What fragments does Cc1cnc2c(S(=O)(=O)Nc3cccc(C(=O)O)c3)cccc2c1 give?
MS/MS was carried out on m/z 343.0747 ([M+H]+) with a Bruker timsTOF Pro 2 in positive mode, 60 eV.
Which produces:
89.0391 4 C7H5+
92.0498 8 C6H6N+
109.0527 2 C6H7NO+
115.0548 100
116.0500 9
120.0448 9 C7H6NO+
137.0474 12 C7H7NO2+
140.0503 7 C10H6N+
141.0575 7
142.0655 29 C10H8N+
143.0729 14 C10H9N+
232.0999 3
Collision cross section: 167.9
